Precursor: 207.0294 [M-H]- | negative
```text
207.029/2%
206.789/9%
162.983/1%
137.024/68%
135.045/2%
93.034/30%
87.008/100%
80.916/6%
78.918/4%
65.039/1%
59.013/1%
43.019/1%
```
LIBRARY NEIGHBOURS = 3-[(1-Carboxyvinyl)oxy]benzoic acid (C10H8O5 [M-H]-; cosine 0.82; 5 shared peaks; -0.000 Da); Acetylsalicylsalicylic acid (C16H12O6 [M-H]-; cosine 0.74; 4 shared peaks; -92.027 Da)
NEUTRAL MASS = 208.0372
FORMULA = C10H8O5
FRAGMENTS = 137.024 C7H5O3-; 93.034 C6H5O-; 87.008 C3H3O3-
SMILES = CC(=O)C(=O)Oc1ccccc1C(=O)O
INSTRUMENT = Orbitrap ID-X
COLLISION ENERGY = stepped or merged NCE 15/20/60
